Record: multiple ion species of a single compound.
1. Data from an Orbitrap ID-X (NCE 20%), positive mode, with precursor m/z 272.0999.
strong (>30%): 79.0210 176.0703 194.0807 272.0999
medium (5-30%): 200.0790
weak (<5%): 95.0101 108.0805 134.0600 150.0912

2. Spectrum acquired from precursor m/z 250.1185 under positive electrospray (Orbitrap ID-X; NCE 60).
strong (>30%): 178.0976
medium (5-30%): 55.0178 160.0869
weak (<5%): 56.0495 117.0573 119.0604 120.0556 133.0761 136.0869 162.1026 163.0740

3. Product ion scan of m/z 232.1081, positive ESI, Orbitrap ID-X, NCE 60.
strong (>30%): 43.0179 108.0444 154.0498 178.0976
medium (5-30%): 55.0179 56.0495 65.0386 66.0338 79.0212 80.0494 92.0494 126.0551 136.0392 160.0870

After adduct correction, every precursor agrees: 249.1107 from 272.0999 as [M+Na]+, 249.1112 from 250.1185 as [M+H]+, 249.1114 from 232.1081 as [M+H-H2O]+.
{"formula": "C12H15N3O3", "fragments": "from the [M+Na]+ precursor, 200.0790 C9H11N3NaO+", "smiles": "Cc1cc(=O)n(CCC(=O)O)c2nn(C)c(C)c12"}
